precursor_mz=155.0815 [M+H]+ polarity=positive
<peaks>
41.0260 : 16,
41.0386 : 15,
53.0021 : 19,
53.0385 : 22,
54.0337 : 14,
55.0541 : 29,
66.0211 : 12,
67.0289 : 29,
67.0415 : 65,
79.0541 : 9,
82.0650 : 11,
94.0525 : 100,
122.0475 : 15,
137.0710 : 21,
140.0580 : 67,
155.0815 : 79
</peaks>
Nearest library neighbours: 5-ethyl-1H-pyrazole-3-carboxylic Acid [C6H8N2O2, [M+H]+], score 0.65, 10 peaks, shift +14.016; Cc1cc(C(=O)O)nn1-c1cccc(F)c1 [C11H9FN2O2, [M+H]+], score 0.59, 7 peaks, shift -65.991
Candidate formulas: C7H10N2O2 (0.0 ppm)
Formula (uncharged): C7H10N2O2
Please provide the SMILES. CC(C)c1cc(C(=O)O)n[nH]1
Instrument: Orbitrap ID-X
Which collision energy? 60% (normalized)
